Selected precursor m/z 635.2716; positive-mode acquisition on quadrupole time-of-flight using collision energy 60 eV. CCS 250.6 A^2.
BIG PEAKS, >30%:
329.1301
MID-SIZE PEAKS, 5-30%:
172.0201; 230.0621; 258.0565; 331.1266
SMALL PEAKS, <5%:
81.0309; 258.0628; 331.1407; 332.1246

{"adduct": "[2M+Na]+", "formula": "C16H22N2O2S", "smiles": "c1cccc(SCC(=O)NC(C)(C)C(=O)N2CCCC2)c1"}
